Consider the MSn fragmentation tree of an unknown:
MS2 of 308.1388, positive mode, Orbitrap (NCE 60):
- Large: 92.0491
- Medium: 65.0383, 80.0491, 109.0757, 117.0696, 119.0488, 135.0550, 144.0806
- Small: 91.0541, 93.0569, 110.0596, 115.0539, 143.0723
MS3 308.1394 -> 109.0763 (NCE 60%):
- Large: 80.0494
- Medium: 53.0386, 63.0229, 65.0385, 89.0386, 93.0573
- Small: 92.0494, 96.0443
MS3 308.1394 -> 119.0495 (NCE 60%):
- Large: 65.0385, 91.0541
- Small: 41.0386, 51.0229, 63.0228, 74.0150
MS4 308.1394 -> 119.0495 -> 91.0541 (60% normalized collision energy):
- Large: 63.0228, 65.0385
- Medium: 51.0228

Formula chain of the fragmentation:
C18H18N3O2+ -(C12H9NO2)-> C6H9N2+
Ion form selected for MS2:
[M+H]+
Molecular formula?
C18H17N3O2
Which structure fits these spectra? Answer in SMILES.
Cc1ccc(-c2cc(CC(=O)NCc3cccnc3)no2)cc1
